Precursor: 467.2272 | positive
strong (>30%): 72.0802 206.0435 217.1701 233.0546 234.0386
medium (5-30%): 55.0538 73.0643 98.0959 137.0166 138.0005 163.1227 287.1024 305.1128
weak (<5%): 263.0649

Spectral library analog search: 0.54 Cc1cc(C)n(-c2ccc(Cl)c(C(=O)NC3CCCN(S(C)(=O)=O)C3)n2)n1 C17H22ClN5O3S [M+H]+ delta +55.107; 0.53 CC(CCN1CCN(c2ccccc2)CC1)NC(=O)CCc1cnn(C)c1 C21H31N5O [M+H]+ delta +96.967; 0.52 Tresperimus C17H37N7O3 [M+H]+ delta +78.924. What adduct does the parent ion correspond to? [M+H]+. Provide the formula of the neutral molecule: C26H31FN4OS. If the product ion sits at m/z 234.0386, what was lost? C14H23N3. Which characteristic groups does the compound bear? amide; tertiary amine; aniline nitrogen; benzene ring; piperazine; thiazole; aryl fluoride. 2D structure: O=C(Cc1csc(Cc2ccc(F)cc2)n1)NCCCCN1CCN(c2ccccc2)CC1. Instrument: Orbitrap ID-X. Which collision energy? NCE 45.
